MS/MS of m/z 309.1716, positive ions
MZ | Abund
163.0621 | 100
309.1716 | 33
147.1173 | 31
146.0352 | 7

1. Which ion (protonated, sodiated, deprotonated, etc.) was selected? [M+H]+
2. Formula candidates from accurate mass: C15H21FN4O2 (-1.7 ppm), C18H20N4O (+2.0 ppm), C12H22F2N4O3 (-5.4 ppm), C17H24O5 (+6.3 ppm), C14H26ClFN2O2 (-7.7 ppm); 25 CHNOPSFCl formulas within 10 ppm
3. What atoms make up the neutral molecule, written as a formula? C18H20N4O
4. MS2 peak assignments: 163.0621 C7H7N4O+; 147.1173 C11H15+; 146.0352 C7H4N3O+
5. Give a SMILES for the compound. CCc1ccc(C(C)(C)NC(=O)c2cn3cccnc3n2)cc1
6. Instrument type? Bruker timsTOF Pro 2
7. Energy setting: 20 eV
8. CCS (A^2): 244.6
